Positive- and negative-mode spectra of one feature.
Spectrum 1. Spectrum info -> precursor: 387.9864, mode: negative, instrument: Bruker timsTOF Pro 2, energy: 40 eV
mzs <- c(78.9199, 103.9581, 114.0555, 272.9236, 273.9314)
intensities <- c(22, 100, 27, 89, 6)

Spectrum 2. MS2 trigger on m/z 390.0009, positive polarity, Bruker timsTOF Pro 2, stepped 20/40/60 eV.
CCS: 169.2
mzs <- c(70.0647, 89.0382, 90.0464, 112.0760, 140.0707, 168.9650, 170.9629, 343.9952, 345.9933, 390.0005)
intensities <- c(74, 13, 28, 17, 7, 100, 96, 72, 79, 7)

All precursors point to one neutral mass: 388.9937 from 387.9864 as [M-H]-, 388.9936 from 390.0009 as [M+H]+.
{"formula": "C14H16BrNO5S", "fragments": "from the [M-H]- precursor, 272.9236 C9H6BrO3S-; 114.0555 C5H8NO2-; 103.9581 C2O3S-; 78.9199 Br-", "name": "1-{2-[(3-bromophenyl)methanesulfonyl]acetyl}pyrrolidine-2-carboxylic acid", "smiles": "c1(CS(=O)(=O)CC(=O)N2CCCC2C(=O)O)cccc(Br)c1"}
